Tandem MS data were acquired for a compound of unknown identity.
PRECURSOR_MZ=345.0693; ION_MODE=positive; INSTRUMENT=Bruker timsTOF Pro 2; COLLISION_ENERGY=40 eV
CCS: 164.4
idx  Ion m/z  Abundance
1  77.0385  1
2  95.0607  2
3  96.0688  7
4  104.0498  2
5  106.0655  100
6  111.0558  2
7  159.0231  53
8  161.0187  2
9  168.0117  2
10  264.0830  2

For [M+H]+ the neutral molecule weighs 345.0693 - 1.0073 = 344.0620.
Taking C12H16N4O4S2 from the 122 candidates at 10 ppm (+2.1 ppm error, RDBE 7).
Top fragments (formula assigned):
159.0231 C5H7N2O2S+, loss of C7H10N2O2S
106.0655 C7H8N+, loss of C5H9N3O4S2
96.0688 C5H8N2+, loss of C7H9N2O4S2
Formula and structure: C12H16N4O4S2; c1(C)n[nH]c(C)c1S(=O)(=O)Nc1ccc(CS(N)(=O)=O)cc1
